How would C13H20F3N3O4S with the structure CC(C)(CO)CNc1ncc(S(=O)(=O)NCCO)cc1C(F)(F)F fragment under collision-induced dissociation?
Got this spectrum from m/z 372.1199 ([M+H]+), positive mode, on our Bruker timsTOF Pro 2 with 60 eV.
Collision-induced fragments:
141.027 ... 1000; 128.032 ... 767; 134.022 ... 432; 162.040 ... 284; 143.042 ... 275; 161.033 ... 247 C6H4F3N2+;
207.988 ... 181; 174.040 ... 150; 155.042 ... 149 C7H5F2N2+; 149.033 ... 148; 123.036 ... 143; 177.028 ... 141;
114.016 ... 128; 146.023 ... 118; 179.044 ... 85; 154.034 ... 80; 194.008 ... 78; 116.031 ... 77;
127.024 ... 67
